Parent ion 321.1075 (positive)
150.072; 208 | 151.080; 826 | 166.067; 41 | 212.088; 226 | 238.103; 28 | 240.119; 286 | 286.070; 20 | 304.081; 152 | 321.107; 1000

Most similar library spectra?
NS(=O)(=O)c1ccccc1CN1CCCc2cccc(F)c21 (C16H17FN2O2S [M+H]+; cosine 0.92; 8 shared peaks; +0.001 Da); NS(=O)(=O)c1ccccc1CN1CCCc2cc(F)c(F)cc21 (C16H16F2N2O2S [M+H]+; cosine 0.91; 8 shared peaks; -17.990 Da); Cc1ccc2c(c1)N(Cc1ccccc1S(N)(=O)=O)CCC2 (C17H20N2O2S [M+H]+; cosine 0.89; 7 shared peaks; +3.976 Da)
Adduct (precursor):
[M+H]+
Which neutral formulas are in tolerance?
C11H20F4N2S2 (-0.6 ppm), C11H12F4N6O (-2.0 ppm), C16H17FN2O2S (+2.3 ppm), C9H18F2N2O8 (-9.1 ppm); 71 CHNOPSFCl formulas within 10 ppm
Which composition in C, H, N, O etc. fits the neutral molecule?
C16H17FN2O2S
Determine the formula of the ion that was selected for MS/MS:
C16H18FN2O2S+
Q: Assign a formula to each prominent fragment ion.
240.119 C16H15FN+, 212.088 C14H11FN+, 150.072 C9H9FN+
SMILES:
NS(=O)(=O)c1ccccc1CN1CCCc2cc(F)ccc21
Which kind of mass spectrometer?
Bruker timsTOF Pro 2
Energy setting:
20 eV
Collision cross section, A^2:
164.8
